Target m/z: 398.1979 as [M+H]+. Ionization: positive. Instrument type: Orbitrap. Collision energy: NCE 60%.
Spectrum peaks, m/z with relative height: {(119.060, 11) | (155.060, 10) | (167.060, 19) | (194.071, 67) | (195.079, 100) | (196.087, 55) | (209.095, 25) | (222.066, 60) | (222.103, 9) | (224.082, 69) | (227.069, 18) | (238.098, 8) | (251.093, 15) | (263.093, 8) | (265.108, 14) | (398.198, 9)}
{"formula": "C24H23N5O", "smiles": "Cc1ccccc1N1CCN(C(=O)c2ccc(-n3cnc4ccccc43)nc2)CC1", "name": "1-{5-[4-(2-methylphenyl)piperazine-1-carbonyl]pyridin-2-yl}-1H-1,3-benzodiazole"}
